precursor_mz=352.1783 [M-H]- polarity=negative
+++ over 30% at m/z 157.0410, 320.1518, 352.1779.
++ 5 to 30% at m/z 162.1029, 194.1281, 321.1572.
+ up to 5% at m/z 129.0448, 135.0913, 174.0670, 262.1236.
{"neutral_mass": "353.1852", "candidate_formulas": "C19H23N5O2 (+1.1 ppm), C11H24F5N5O2 (+1.6 ppm), C14H29FN3O4P (-6.8 ppm), C16H24F5N3 (-9.8 ppm); 34 CHNOPSFCl formulas within 10 ppm", "formula": "C19H23N5O2", "fragments": "320.1518 C18H18N5O-, 162.1029 C9H12N3-, 157.0410 C9H5N2O-", "smiles": "c1cnc2[nH]cc(CC(=O)N3CC(OC)CC3c3nc(C)c(C)[nH]3)c2c1", "instrument": "Bruker timsTOF Pro 2", "collision_energy": "20 eV", "ccs": "186.3"}
